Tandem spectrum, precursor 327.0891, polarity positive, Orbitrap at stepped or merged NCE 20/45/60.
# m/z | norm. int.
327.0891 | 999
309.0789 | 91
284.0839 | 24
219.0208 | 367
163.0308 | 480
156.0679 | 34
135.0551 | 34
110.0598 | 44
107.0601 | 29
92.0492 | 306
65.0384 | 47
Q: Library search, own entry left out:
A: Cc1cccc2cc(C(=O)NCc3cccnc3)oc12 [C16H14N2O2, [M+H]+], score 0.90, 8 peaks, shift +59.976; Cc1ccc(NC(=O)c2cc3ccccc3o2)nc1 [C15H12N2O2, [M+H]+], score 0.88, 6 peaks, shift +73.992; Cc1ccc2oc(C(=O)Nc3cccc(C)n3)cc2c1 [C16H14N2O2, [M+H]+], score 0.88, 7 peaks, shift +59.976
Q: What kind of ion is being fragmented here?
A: [M+H]+
Q: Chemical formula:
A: C18H15ClN2O2
Q: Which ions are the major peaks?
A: 309.0789 C18H14ClN2O+, 219.0208 C12H8ClO2+, 163.0308 C10H8Cl+, 156.0679 C10H8N2+, 135.0551 C7H7N2O+, 92.0492 C6H6N+
Q: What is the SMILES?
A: o1c(C(=O)NCc2cccnc2)ccc1-c1ccc(C)c(Cl)c1
Q: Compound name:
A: 5-(3-chloro-4-methylphenyl)-N-(pyridin-3-ylmethyl)furan-2-carboxamide
